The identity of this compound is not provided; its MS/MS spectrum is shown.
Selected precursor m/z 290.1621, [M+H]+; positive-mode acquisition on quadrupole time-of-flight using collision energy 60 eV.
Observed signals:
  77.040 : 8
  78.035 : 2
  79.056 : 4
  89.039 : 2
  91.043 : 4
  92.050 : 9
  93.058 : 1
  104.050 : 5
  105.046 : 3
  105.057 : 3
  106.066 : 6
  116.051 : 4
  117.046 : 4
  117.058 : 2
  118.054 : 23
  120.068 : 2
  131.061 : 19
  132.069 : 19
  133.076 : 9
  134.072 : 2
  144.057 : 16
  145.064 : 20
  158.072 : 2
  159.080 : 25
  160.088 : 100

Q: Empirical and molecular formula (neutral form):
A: C14H19N5O2
Q: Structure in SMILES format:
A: c1nc2c(cc1CN1CCOC(C(N)=O)C1)c(C)nn2C
